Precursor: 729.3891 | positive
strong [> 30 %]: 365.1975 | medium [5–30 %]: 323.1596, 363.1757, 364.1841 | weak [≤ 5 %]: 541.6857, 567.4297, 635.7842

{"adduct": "[2M+H]+", "formula": "C21H24N4O2", "precursor_ion": "C42H49N8O4+", "rdbe": "12", "instrument": "Bruker timsTOF Pro 2", "collision_energy": "60 eV", "ccs": "253.9"}
